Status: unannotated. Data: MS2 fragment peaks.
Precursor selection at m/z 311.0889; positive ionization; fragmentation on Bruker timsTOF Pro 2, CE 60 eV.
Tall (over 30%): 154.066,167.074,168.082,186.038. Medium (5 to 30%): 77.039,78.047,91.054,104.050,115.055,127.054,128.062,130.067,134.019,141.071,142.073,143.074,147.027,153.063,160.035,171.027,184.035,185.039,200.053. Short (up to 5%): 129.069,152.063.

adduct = [M+H]+
formula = C14H18N2O2S2
smiles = Cc1ccc(S(=O)(=O)Nc2cccc(CN(C)C)c2)s1
